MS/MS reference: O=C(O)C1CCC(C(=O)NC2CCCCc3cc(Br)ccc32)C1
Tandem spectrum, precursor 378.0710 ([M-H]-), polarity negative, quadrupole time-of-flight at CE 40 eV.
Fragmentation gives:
(78.9190,0.12) <Br-> / (112.0769,1.00) <C6H10NO-> / (138.0564,0.11) <C7H8NO2-> / (156.0656,0.29) <C7H10NO3-> / (292.0368,0.03) <C14H15BrNO-> / (334.0813,0.05) <C17H21BrNO-> / (378.0712,0.47) <C18H21BrNO3->
CCS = 186.1
